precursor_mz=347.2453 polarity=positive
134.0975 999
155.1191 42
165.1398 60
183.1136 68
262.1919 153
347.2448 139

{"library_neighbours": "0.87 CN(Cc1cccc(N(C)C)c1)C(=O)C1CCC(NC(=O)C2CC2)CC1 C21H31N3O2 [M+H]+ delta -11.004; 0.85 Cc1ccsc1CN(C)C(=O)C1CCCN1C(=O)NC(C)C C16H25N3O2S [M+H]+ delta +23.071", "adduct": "[M+H]+", "neutral_mass": "346.2369", "formula": "C19H30N4O2", "fragments": "262.1919 C15H24N3O+; 183.1136 C9H15N2O2+; 134.0975 C9H12N+", "groups": "amide, aniline nitrogen, urea, benzene ring, pyrrolidine", "name": "(2S)-N2-{[2-(dimethylamino)phenyl]methyl}-N2-methyl-N1-(propan-2-yl)pyrrolidine-1,2-dicarboxamide", "smiles": "CN(C)c1ccccc1CN(C)C(=O)C1CCCN1C(=O)NC(C)C", "instrument": "Bruker timsTOF Pro 2", "collision_energy": "20 eV", "ccs": "182.8"}
